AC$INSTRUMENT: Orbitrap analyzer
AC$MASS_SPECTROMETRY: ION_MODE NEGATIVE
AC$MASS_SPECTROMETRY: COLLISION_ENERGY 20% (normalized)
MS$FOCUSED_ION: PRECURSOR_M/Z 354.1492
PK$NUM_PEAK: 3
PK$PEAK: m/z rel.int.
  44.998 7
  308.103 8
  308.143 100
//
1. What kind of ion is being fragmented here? [M+HCOO]-
2. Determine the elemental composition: C15H23N3O2S
3. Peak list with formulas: 308.143 C15H22N3O2S-
4. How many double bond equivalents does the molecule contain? 6
5. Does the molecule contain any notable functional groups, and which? amide; lactam; thiazole
6. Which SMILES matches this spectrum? C1(C(=O)NC(C)c2nc(C(C)(C)C)cs2)CCCC(=O)N1
